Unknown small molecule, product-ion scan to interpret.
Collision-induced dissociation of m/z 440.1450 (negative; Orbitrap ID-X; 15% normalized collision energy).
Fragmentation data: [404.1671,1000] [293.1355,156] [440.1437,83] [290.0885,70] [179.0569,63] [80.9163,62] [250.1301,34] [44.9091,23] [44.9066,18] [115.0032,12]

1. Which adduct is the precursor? [M+Cl]-
2. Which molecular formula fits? C17H23N7O5
3. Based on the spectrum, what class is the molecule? Carboxylic acids and derivatives / Amino acids, peptides, and analogues
4. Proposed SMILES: CN1C(=O)CC(C(=O)NC(Cc2cnc[nH]2)C(=O)N2CCCC2C(N)=O)NC1=O
5. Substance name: Taltirelin
